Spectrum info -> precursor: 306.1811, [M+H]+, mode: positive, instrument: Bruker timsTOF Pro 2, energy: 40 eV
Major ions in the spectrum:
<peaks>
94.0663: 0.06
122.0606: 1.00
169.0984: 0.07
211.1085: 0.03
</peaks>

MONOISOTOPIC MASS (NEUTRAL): 305.1739
Give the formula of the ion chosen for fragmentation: C16H24N3O3+
Dominant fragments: 169.0984 C8H13N2O2+; 122.0606 C7H8NO+; 94.0663 C6H8N+
Fragment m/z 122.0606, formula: C7H8NO+
Anyone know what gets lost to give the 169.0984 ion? C8H11NO
Best-fit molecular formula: C16H23N3O3
Count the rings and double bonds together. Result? 7
Substructure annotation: amide, piperidine, morpholine
Proposed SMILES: CC(=O)N1CCOC2CCN(C(=O)c3c(C)ccn3C)CC21
